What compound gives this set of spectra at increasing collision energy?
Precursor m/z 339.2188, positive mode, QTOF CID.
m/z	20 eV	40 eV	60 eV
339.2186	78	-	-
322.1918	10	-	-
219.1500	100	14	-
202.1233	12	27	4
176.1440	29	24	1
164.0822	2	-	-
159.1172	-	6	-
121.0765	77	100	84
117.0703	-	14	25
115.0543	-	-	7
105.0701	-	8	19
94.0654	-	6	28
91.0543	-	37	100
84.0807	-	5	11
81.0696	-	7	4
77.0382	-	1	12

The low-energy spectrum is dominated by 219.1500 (C13H19N2O+), the high-energy spectrum by 91.0543 (C7H7+).
1. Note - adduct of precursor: [M+H]+
2. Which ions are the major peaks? 322.1918 C20H24N3O+; 219.1500 C13H19N2O+; 202.1233 C13H16NO+; 176.1440 C12H18N+; 121.0765 C7H9N2+; 117.0703 C9H9+; 105.0701 C8H9+; 94.0654 C6H8N+
3. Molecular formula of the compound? C20H26N4O
4. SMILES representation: CC1(c2ccccc2)CCCN(C(=O)NC2CCCc3cn[nH]c32)C1
